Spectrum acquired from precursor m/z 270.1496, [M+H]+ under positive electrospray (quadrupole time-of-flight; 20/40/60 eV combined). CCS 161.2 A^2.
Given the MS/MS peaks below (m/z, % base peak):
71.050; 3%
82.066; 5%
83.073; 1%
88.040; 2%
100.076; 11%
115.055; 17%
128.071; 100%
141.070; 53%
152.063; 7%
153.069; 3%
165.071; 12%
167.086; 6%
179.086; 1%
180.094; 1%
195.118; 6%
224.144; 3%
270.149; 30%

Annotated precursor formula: C17H20NO2+. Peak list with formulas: 165.071 C13H9+; 141.070 C11H9+; 128.071 C6H10NO2+. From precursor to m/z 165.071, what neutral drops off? C4H11NO2. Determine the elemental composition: C17H19NO2. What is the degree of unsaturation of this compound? 9. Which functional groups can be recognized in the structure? carboxylic acid; tertiary amine; benzene ring; pyrrolidine. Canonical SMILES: O=C(O)CN1CCCC1Cc1ccc2ccccc2c1. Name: 2-{2-[(naphthalen-2-yl)methyl]pyrrolidin-1-yl}acetic acid.
